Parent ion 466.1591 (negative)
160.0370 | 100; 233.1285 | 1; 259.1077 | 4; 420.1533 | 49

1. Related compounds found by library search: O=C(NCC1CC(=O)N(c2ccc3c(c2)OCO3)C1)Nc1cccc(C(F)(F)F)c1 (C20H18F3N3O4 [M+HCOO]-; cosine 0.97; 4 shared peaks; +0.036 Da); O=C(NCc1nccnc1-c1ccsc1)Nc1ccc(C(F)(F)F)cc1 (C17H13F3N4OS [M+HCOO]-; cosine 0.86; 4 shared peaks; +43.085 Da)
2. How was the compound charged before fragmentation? [M+HCOO]-
3. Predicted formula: C21H22F3N3O3
4. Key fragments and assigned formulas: 420.1533 C21H21F3N3O3-; 259.1077 C14H15N2O3-
5. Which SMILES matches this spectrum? CCOc1ccc(N2CC(CNC(=O)Nc3ccc(C(F)(F)F)cc3)CC2=O)cc1
6. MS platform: Orbitrap ID-X
7. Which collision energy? 20% (normalized)
